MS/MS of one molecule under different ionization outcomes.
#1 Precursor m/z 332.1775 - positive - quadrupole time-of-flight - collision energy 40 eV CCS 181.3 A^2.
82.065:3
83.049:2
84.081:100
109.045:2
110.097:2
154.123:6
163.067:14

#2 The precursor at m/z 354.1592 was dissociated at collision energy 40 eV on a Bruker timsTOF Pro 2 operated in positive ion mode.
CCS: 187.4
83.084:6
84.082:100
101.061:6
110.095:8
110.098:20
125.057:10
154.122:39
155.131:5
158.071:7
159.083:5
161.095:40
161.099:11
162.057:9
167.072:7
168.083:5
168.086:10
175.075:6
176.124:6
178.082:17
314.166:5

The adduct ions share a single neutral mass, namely 331.1702 from 332.1775 as [M+H]+, 331.1700 from 354.1592 as [M+Na]+.
Q: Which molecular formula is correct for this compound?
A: C18H22FN3O2
Q: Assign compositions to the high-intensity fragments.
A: from the [M+Na]+ precursor, 161.095 C9H14NaO+; 155.131 C9H17NO+; 110.098 C7H12N+; 110.095 C5H13NNa+; 84.082 C5H10N+
Q: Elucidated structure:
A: Cc1ccc(-c2noc(CN(CC3CCOC3)C3CC3)n2)cc1F
